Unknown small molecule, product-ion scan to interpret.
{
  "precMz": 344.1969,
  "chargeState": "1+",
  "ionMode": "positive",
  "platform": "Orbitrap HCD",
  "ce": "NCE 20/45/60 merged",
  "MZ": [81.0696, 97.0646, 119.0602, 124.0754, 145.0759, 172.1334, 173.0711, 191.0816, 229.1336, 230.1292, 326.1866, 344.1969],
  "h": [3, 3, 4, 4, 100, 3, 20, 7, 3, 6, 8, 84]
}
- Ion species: [M+H]+
- Molecular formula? C19H25N3O3
- Structure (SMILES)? O=C(Cc1cn2cccc(C)c2n1)N1CC(C)OC2(CCOCC2)C1
